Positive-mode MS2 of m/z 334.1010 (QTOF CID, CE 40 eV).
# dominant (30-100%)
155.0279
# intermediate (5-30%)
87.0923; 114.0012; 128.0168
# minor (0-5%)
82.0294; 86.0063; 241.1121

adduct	[M+H]+
neutral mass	333.0929
fragments	155.0279 C6H7N2OS+, 128.0168 C5H6NOS+, 114.0012 C4H4NOS+, 87.0923 C4H11N2+, 86.0063 C3H4NS+
formula	C11H19N5O3S2
groups	amide; aniline nitrogen; sulfonamide; piperazine
smiles	CNc1snc(C)c1C(=O)N1CCN(S(=O)(=O)NC)CC1
